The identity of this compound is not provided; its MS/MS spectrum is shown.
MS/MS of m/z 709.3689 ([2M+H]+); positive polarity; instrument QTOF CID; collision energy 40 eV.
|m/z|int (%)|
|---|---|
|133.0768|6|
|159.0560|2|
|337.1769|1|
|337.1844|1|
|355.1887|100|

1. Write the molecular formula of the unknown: C18H22N6O2
2. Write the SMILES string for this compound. Cc1ccc2ncc(C(=O)NCC3CC(c4nncn4C)CC3O)n2c1
